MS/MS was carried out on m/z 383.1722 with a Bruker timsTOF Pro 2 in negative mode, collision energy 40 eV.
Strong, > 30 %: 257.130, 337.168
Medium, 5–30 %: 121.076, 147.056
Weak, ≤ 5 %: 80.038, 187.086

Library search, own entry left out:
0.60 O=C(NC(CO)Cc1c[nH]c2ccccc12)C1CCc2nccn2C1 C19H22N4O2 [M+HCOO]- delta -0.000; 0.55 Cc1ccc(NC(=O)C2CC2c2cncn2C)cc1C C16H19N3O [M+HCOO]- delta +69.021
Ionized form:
[M+HCOO]-
Composition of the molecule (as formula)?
C19H22N4O2
Precursor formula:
C20H23N4O4-
Fragment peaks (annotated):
337.168 C19H21N4O2-, 257.130 C15H17N2O2-, 147.056 C8H7N2O-, 121.076 C7H9N2-
Losses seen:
CH2O2 (formic acid from the adduct) to 337.168
Output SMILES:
O=C(NCc1ccc(N2CCCC2=O)cc1)C1CCn2cncc2C1
Any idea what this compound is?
N-{[4-(2-oxopyrrolidin-1-yl)phenyl]methyl}-5H,6H,7H,8H-imidazo[1,5-a]pyridine-7-carboxamide
